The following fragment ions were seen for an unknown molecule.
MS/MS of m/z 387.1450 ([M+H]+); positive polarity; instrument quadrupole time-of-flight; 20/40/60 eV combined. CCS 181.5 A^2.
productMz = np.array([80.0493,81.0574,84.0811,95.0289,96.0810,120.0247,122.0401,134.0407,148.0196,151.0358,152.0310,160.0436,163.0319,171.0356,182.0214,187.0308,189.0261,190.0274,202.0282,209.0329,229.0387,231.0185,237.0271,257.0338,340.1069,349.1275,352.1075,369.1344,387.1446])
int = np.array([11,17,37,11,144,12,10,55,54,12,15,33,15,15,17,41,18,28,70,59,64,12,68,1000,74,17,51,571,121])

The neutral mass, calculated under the [M+H]+ assumption, is 387.1450 - 1.0073 = 386.1377 Da.
129 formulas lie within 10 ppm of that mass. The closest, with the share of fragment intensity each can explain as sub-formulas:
C14H22N6O5S +1.3 ppm, 96%
C16H19N8O2P +2.2 ppm, 99%
C17H18F4N4O2 +2.9 ppm, 97%
C17H18F4N4O2 and C16H19N8O2P tie on the fragments. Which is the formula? C17H18F4N4O2 (+2.9 ppm, RDBE 9).
Which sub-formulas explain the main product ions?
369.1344 C17H17F4N4O+, loss of water (H2O)
340.1069 C16H14F4N3O+, loss of CH5NO
257.0338 C11H5F4N2O+, loss of C6H14N2O
237.0271 C11H4F3N2O+, loss of C6H15FN2O
96.0810 C6H10N+, loss of C11H9F4N3O2
Likely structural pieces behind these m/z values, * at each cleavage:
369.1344 *C1(CN)CCN(C(=O)c2cnn(-c3ccccc3F)c2C(F)(F)F)CC1
340.1069 *C1(*)CCN(C(=O)c2cnn(-c3ccccc3F)c2C(F)(F)F)CC1
257.0338 *C(=O)c1cnn(-c2ccccc2F)c1C(F)(F)F
Correct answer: NCC1(O)CCN(C(=O)c2cnn(-c3ccccc3F)c2C(F)(F)F)CC1 with formula C17H18F4N4O2
